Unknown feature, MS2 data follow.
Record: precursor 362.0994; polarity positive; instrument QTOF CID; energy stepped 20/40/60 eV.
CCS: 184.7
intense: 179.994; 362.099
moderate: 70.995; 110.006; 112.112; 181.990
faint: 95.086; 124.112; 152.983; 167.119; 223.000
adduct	[M+H]+
neutral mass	361.0919
precursor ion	C17H20N3O2S2+
fragments	179.994 C8H6NS2+, 112.112 C7H14N+, 95.086 C7H11+
formula	C17H19N3O2S2
rdbe	10
groups	imide, urea, thiophene, thiazole
smiles	O=C1NC2(CCCCCC2)C(=O)N1Cc1csc(-c2cccs2)n1
